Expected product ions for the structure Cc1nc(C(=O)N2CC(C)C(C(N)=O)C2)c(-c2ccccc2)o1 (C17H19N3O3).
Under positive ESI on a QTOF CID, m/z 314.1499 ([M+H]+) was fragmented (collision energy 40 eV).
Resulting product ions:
productMz: [77.039, 103.055, 105.034, 130.066, 131.050, 158.060, 176.071, 186.055]
rel: [7, 19, 62, 76, 2, 51, 4, 100]
ion: ["C6H5+", null, null, "C9H8N+", null, "C10H8NO+", "C10H10NO2+", "C11H8NO2+"]
CCS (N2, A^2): 174.1
